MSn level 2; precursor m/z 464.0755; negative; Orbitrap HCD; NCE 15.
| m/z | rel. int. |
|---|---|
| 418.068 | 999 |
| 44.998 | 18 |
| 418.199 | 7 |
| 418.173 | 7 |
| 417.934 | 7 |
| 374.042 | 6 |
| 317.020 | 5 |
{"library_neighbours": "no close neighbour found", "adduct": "[M+HCOO]-", "neutral_mass": "419.0763", "candidate_formulas": "C20H18ClNO7 (+0.3 ppm), C15H14F4N5O3P (+0.6 ppm), C16H16F3N3O5S (+2.4 ppm), C22H17N3O2S2 (+2.6 ppm); 118 CHNOPSFCl formulas within 5 ppm", "formula": "C16H16F3N3O5S", "fragments": "418.068 C16H15F3N3O5S-", "smiles": "CC(O)CNC(=O)c1ncc(S(=O)(=O)c2ccc(OC(F)(F)F)cc2)cc1N"}
